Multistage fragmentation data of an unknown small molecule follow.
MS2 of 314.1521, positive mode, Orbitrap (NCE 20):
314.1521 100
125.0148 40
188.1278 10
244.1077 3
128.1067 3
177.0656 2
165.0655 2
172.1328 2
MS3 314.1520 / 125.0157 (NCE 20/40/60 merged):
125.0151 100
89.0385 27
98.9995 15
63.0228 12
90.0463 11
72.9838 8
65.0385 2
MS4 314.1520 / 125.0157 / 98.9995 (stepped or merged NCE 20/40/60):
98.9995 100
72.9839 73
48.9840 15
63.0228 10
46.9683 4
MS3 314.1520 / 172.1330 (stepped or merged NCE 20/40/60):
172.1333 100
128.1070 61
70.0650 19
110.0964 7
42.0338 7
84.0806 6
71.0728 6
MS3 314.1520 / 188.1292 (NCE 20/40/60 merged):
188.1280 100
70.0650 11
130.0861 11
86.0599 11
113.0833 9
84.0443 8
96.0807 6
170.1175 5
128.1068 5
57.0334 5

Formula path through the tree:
C16H25ClNO3+, minus C9H19NO3 gives C7H6Cl+, minus C2H2 gives C5H4Cl+
C16H25ClNO3+, minus C7H7ClO gives C9H18NO2+
C16H25ClNO3+, minus C7H7Cl gives C9H18NO3+
adduct	[M+H]+
formula	C16H24ClNO3
smiles	O1C(C)CN(CC(O)COCc2ccc(Cl)cc2)CC1C
